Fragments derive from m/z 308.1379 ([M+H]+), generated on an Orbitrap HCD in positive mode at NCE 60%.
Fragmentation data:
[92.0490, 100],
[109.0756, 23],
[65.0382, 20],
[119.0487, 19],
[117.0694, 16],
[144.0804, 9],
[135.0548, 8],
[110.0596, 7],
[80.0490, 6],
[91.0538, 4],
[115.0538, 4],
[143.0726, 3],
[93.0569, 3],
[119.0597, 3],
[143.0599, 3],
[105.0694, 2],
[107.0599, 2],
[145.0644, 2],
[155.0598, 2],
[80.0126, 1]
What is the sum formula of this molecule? C18H17N3O2. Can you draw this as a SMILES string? Cc1ccc(-c2cc(CC(=O)NCc3cccnc3)no2)cc1.
